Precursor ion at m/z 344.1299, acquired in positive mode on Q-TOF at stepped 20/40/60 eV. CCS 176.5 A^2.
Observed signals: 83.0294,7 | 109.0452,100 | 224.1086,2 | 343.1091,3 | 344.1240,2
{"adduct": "[M+H]+", "candidate_formulas": "C19H18FNO4 (+1.9 ppm), C15H23ClN3O2P (+2.9 ppm), C12H21N7OS2 (-6.6 ppm), C9H20Cl2FN9 (+6.8 ppm), C13H23ClFNO6 (+8.2 ppm); 66 CHNOPSFCl formulas within 10 ppm", "formula": "C19H18FNO4", "precursor_ion": "C19H19FNO4+", "fragments": "109.0452 C7H6F+", "diagnostic_ions": "109.0452 = fluorobenzyl", "smiles": "O=C(O)C1CCN(C(=O)c2ccccc2OCc2ccc(F)cc2)C1"}
